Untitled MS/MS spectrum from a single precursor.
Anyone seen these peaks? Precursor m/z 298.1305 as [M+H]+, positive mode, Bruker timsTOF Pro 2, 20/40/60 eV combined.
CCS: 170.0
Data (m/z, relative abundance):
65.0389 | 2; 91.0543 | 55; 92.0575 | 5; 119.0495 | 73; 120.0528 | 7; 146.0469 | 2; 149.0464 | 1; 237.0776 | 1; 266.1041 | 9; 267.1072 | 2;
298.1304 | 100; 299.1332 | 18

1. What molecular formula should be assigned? C15H15N5O2
2. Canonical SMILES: COCc1ncc(-c2noc(-c3cccc(C)c3)n2)c(N)n1
3. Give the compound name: 2-(methoxymethyl)-5-[5-(3-methylphenyl)-1,2,4-oxadiazol-3-yl]pyrimidin-4-amine
